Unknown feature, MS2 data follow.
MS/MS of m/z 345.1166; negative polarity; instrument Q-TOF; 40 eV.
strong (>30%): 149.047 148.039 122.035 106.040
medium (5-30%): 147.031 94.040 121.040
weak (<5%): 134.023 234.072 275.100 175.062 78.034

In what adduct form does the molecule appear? [M-H]-. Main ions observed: 149.047 C6H5N4O-, 147.031 C6H3N4O-, 122.035 C5H4N3O-, 106.040 C5H4N3-, 94.040 C4H4N3-. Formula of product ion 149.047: C6H5N4O-. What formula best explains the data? C17H16F2N4O2. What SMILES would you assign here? Cc1noc2ncnc(NC3CCCc4cc(OC(F)F)ccc43)c12. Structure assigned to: N-[6-(difluoromethoxy)-1,2,3,4-tetrahydronaphthalen-1-yl]-3-methyl-[1,2]oxazolo[5,4-d]pyrimidin-4-amine.
